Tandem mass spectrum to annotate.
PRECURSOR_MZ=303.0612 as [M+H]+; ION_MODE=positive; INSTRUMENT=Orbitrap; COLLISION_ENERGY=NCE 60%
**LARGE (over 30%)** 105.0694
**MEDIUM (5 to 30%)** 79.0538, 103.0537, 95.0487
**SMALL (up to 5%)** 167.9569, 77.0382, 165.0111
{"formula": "C15H14N2OS2", "smiles": "Cn1c(SCCc2ccccc2)nc2ccsc2c1=O"}
